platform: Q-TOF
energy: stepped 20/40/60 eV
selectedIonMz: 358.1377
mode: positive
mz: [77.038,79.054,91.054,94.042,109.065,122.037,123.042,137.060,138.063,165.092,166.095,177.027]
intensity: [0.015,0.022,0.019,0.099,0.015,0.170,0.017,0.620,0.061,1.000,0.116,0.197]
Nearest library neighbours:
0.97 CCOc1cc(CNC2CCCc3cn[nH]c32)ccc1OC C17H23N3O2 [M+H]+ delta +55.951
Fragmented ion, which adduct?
[M+H]+
Candidate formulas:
C16H18F3N3O3 (+1.1 ppm), C14H15N9O3 (+1.8 ppm), C10H20FN5O8 (+2.3 ppm), C12H22F6NO2P (+3.3 ppm), C14H18ClF2N7 (+6.7 ppm); 77 CHNOPSFCl formulas within 10 ppm
Elemental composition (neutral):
C16H18F3N3O3
Give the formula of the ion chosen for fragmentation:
C16H19F3N3O3+
Assigned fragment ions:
177.027 C6H4F3N2O+; 165.092 C10H13O2+
Which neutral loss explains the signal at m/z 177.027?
C10H15NO2
Compound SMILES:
CCOc1cc(CNC(=O)c2cnn(CC(F)(F)F)c2)ccc1OC
